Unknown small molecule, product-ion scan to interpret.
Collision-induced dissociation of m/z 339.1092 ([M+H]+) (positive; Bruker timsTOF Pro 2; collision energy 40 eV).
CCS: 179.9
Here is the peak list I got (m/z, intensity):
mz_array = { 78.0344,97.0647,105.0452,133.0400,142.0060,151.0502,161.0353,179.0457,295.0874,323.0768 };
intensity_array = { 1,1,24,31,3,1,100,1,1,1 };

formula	C17H14N4O4
groups	methoxy; benzene ring; imidazole
name	4-[3-(3,4-dimethoxyphenyl)-1,2,4-oxadiazol-5-yl]-2,3-dihydro-1H-1,3-benzodiazol-2-one
smiles	COc1ccc(-c2noc(-c3cccc4[nH]c(=O)[nH]c34)n2)cc1OC
